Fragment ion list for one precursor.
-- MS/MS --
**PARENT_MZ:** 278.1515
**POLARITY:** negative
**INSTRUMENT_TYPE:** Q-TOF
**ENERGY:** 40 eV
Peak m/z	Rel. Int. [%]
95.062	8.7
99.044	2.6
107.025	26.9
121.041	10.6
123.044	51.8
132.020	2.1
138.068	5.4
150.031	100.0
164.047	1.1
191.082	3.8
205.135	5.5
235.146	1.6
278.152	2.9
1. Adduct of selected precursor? [M-H]-
2. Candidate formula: C14H21N3O3
3. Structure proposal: CCC1OCCCC1C(=O)Nc1cc(C(N)=O)n(C)c1
